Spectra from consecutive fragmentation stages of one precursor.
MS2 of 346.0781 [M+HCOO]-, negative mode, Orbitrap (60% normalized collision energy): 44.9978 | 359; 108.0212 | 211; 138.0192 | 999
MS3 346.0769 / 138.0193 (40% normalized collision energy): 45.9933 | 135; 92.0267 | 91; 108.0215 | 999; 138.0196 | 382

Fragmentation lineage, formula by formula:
C13H16NO10-, minus C7H12O7 gives C6H4NO3-
Which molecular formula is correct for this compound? C12H15NO8. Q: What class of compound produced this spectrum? Carbohydrates and carbohydrate conjugates. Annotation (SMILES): O=[N+]([O-])c1ccc(OC2OC(CO)C(O)C(O)C2O)cc1. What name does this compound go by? p-Nitrophenyl-alpha-galactopyranoside.
